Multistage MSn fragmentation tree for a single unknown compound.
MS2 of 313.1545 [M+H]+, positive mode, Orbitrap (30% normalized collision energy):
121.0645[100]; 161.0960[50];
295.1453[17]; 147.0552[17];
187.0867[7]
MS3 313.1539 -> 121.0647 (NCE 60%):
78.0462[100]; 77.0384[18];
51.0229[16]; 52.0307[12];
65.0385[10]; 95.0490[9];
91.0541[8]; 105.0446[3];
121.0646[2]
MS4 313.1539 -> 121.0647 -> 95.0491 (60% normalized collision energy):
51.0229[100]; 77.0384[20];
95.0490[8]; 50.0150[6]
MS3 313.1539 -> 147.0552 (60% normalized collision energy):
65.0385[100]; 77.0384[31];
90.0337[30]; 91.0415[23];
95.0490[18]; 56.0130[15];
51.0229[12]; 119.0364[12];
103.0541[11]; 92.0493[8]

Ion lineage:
C18H21N2O3+ -(C10H12N2O2)-> C8H9O+ -(C2H2)-> C6H7O+
C18H21N2O3+ -(C10H14O2)-> C8H7N2O+
FORMULA	C18H20N2O3
SMILES	COc1ccc(CC(C)(O)CNc2nc3ccccc3o2)cc1
